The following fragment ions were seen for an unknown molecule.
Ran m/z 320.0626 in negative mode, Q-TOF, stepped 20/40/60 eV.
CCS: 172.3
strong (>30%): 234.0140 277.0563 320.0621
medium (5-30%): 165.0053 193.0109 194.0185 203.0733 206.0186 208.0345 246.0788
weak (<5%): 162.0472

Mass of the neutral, [M-H]- basis: 320.0626 + 1.0073 = 321.0699 Da
71 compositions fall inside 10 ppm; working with C13H12FN5O2S (+0.9 ppm; RDBE 10).
How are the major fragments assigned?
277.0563 C12H10FN4OS-, loss of isocyanic acid (CHNO)
234.0140 C10H5FN3OS-, loss of C3H6N2O
208.0345 C9H7FN3S-, loss of C4H4N2O2
206.0186 C9H5FN3S-, loss of C4H6N2O2
194.0185 C8H5FN3S-, loss of C5H6N2O2
162.0472 C8H5FN3-, loss of C5H6N2O2S
Q: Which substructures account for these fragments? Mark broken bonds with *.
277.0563 *CCN(*)C(=O)CSc1nnc(-c2ccccc2F)[nH]1
234.0140 *C(=O)CSc1nnc(-c2ccccc2F)[nH]1
208.0345 *CSc1nnc(-c2ccccc2F)[nH]1
206.0186 *CSc1nnc(-c2ccccc2F)[nH]1
Name: 1-(2-{[5-(2-fluorophenyl)-4H-1,2,4-triazol-3-yl]sulfanyl}acetyl)imidazolidin-2-one; Formula: C13H12FN5O2S; SMILES: O=C(CSc1nnc(-c2ccccc2F)[nH]1)N1CCNC1=O
